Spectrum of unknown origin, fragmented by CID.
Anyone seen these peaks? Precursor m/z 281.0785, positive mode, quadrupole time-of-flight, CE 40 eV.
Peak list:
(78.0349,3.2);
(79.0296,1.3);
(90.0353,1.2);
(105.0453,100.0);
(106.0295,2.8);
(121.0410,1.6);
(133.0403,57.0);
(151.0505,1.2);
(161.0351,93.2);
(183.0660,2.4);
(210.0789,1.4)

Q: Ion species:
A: [M+H]+
Q: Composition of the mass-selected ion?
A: C13H9N6O2+
Q: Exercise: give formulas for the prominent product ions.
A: 133.0403 C7H5N2O+; 105.0453 C6H5N2+
Q: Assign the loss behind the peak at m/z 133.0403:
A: C6H4N4O
Q: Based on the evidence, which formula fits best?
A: C13H8N6O2
Q: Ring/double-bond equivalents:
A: 13
Q: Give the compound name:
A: 4-[3-(pyrazin-2-yl)-1,2,4-oxadiazol-5-yl]-2,3-dihydro-1H-1,3-benzodiazol-2-one
Q: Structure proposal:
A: O=c1[nH]c2cccc(-c3nc(-c4cnccn4)no3)c2[nH]1
